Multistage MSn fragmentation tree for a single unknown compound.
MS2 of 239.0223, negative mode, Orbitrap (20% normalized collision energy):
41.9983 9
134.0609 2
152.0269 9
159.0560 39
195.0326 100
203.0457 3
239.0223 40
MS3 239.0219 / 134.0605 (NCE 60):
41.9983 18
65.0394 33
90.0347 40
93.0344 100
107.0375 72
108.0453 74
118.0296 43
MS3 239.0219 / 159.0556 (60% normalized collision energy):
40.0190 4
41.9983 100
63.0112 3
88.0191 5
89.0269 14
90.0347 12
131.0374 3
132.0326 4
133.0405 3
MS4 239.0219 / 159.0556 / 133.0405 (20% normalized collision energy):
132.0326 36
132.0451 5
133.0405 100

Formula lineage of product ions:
C10H8ClN2O3-, minus C2ClNO2 gives C8H8NO-
C10H8ClN2O3-, minus CHClO2 gives C9H7N2O-, minus C2H2 gives C7H5N2O-
Question: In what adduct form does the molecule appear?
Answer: [M-H]-
Question: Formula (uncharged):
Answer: C10H9ClN2O3
Question: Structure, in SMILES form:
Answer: O=C(O)c1ccc(Cl)c(N2CCNC2=O)c1
